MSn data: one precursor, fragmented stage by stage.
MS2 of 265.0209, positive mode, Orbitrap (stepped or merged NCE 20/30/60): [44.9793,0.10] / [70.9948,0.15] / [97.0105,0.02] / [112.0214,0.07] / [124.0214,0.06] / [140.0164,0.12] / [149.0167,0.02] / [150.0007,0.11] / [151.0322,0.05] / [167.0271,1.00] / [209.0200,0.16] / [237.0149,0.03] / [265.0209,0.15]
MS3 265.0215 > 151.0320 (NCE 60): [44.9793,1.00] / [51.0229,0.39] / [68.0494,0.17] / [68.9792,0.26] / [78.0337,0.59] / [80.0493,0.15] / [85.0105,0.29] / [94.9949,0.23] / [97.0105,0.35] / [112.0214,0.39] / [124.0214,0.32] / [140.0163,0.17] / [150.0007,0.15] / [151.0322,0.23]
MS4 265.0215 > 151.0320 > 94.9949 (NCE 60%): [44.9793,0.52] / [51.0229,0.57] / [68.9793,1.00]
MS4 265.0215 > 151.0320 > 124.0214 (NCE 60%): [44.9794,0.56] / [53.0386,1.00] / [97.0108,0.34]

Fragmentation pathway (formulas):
C10H9N4OS2+ -(C3H2N2OS)-> C7H7N2S+ -(C2H4N2)-> C5H3S+
C10H9N4OS2+ -(C3H2N2OS)-> C7H7N2S+ -(CHN)-> C6H6NS+
Adduct: [M+H]+. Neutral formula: C10H8N4OS2. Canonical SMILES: Cc1csc2c(=O)n(Cc3csnn3)cnc12.
